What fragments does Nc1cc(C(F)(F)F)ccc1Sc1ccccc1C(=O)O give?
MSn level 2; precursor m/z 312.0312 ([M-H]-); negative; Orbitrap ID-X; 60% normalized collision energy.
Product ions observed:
109.0110 ; intensité 4
144.9921 ; intensité 100
164.0499 ; intensité 4
172.0030 ; intensité 7 <C7H4F2NS->
191.0012 ; intensité 75 <C7H4F3NS->
192.0091 ; intensité 72
208.0216 ; intensité 53
215.0539 ; intensité 7
226.0327 ; intensité 5 <C13H8NOS->
228.0277 ; intensité 22
236.0684 ; intensité 5
248.0339 ; intensité 24
268.0401 ; intensité 30 <C13H9F3NS->
